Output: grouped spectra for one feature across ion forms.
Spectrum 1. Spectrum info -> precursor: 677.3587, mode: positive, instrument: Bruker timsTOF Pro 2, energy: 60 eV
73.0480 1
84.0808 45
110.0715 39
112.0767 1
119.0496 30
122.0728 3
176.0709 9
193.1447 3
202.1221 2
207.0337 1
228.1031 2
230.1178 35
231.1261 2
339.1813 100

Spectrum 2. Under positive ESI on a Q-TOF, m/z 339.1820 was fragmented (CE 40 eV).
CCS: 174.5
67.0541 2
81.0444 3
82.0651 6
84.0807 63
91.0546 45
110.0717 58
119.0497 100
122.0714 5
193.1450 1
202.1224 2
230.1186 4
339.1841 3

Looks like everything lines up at 338.1757 from 677.3587 as [2M+H]+; 338.1747 from 339.1820 as [M+H]+ neutral.
{"formula": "C19H22N4O2", "fragments": "from the [2M+H]+ precursor, 339.1813 C19H23N4O2+, 230.1178 C14H16NO2+, 119.0496 C8H7O+, 110.0715 C5H8N3+, 84.0808 C5H10N+", "name": "N-[1-(2,3-dihydro-1-benzofuran-2-carbonyl)piperidin-4-yl]-N-methylpyridazin-3-amine", "smiles": "CN(c1cccnn1)C1CCN(C(=O)C2Cc3ccccc3O2)CC1"}
